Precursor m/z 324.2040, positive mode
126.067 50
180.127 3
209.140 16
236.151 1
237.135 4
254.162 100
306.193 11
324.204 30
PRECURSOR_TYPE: [M+H]+. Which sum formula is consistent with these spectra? C15H25N5O3. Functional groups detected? amide; lactam. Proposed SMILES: Cn1c(CN2CCCCC(NC(=O)C(C)C)C2=O)nn(C)c1=O. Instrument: Bruker timsTOF Pro 2. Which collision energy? 20 eV. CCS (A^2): 175.4.
